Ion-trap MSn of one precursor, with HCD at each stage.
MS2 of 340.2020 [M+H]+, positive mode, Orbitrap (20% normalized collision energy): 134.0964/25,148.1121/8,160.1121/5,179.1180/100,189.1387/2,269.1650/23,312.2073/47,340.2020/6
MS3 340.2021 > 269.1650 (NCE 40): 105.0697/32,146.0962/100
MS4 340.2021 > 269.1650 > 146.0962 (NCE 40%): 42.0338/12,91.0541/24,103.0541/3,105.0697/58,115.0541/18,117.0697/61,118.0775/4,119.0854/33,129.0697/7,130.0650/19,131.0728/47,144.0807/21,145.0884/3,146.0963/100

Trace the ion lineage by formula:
C20H26N3O2+ -(C3H5NO)-> C17H21N2O+ -(C7H9NO)-> C10H12N+
Formula	C20H25N3O2
Smiles	c12onc(CN3CCCNC(=O)C3Cc3ccccc3)c1CCCC2
